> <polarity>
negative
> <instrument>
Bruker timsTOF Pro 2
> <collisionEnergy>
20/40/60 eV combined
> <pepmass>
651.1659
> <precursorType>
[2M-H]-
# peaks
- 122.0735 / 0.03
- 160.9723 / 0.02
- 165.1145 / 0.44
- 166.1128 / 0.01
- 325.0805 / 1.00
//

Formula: C13H18N4O2S2
Smiles: Cc1ccc(S(=O)(=O)N2CCN(C)C(c3ncc[nH]3)C2)s1
